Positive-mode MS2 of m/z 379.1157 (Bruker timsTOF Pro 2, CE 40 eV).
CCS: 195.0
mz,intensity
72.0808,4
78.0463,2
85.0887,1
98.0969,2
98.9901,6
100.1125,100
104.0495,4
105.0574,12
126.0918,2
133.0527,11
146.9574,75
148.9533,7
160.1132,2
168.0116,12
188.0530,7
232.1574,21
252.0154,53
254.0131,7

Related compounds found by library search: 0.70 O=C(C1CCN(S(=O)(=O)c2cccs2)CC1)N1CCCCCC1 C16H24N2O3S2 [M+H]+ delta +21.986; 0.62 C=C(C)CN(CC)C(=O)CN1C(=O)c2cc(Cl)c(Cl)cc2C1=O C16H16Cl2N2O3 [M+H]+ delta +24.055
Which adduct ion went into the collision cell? [M+H]+
What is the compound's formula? C18H22N2O3S2
Major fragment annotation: 252.0154 C11H10NO2S2+, 232.1574 C14H20N2O+, 168.0116 C7H6NO2S+, 146.9574 C4H3O2S2+, 100.1125 C6H14N+
Elucidated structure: C=C(C)CN(CC)C(=O)Cc1ccc(NS(=O)(=O)c2cccs2)cc1
Annotated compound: N-ethyl-N-(2-methylprop-2-en-1-yl)-2-[4-(thiophene-2-sulfonamido)phenyl]acetamide
